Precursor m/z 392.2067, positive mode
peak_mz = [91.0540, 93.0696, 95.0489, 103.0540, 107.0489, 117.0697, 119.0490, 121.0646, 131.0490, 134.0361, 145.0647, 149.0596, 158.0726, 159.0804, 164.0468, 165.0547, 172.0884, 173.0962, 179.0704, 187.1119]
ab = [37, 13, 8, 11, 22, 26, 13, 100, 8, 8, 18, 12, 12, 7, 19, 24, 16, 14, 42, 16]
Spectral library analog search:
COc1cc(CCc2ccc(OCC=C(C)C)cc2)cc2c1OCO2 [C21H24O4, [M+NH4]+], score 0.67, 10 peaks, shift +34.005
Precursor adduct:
[M+NH4]+
So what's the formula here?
C21H26O6
Interpreted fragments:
179.0704 C10H11O3+, 165.0547 C9H9O3+, 164.0468 C9H8O3+, 145.0647 C10H9O+, 121.0646 C8H9O+, 117.0697 C9H9+, 107.0489 C7H7O+, 91.0540 C7H7+
Notable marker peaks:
107.0489 = hydroxybenzyl, 91.0540 = benzyl/tropylium
What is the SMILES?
COc1cc(CCc2ccc(OCC(O)C(C)(C)O)cc2)cc2c1OCO2
Best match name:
1-[4-[2-(7-methoxy-1,3-benzodioxol-5-yl)ethyl]phenoxy]-3-methylbutane-2,3-diol
Which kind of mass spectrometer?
Orbitrap ID-X
Collision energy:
NCE 60
